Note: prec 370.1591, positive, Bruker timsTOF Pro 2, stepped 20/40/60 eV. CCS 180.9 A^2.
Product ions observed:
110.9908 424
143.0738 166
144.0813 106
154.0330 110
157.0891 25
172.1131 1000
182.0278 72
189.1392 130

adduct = [M+H]+
formula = C20H23N3O2S
groups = amide, benzene ring, indole, thiophene
smiles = CCc1cccc2c(CCNC(=O)C(C)NC(=O)c3cccs3)c[nH]c12
